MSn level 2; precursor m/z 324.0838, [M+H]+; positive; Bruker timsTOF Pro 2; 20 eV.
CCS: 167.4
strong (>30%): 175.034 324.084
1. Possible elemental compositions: C14H17N3O2S2 (+0.9 ppm), C13H19ClFNO3S (+2.2 ppm), C12H22NO3PS2 (-4.2 ppm), C12H8F3N7O (+7.1 ppm), C12H16F2NO5P (+9.6 ppm); 73 CHNOPSFCl formulas within 10 ppm
2. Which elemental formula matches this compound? C14H17N3O2S2
3. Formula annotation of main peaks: 175.034 C9H7N2S+
4. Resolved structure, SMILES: CC1(NCc2csc(-c3ccccn3)n2)CCS(=O)(=O)C1
5. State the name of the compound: 3-methyl-3-({[2-(pyridin-2-yl)-1,3-thiazol-4-yl]methyl}amino)-1lambda6-thiolane-1,1-dione
